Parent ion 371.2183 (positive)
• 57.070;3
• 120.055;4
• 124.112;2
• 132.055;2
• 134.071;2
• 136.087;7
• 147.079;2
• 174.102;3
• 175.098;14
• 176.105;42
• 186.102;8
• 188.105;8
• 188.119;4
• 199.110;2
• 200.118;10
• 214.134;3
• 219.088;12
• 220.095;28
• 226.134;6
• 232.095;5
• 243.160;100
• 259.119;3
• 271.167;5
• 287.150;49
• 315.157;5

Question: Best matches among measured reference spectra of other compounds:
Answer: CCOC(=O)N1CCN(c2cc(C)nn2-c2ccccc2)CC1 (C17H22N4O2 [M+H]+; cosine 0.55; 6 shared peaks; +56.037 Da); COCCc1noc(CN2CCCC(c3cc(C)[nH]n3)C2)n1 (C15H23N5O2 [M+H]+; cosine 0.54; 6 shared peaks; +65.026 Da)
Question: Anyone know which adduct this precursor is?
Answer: [M+H]+
Question: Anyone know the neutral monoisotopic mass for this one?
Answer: 370.2117
Question: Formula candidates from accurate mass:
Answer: C17H36FO3PS (+0.9 ppm), C19H26N6O2 (-1.9 ppm), C16H35FN2O2S2 (-3.7 ppm); 29 CHNOPSFCl formulas within 5 ppm
Question: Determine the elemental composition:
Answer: C19H26N6O2
Question: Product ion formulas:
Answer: 315.157 C15H19N6O2+; 271.167 C14H19N6+; 200.118 C12H14N3+; 188.119 C11H14N3+; 186.102 C11H12N3+
Question: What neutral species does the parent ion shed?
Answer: C4H8 (butene) to 315.157, C5H8O2 (a Boc group, as isobutene + CO2) to 271.167
Question: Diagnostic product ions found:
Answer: 57.070 = butyl cation
Question: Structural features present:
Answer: carbamate; pyridine; piperazine
Question: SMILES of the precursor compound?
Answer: CC(C)(C)OC(=O)N1CCN(c2cccc(-n3cc(C4CC4)nn3)n2)CC1
Question: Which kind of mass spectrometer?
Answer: Orbitrap ID-X
Question: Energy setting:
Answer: NCE 20
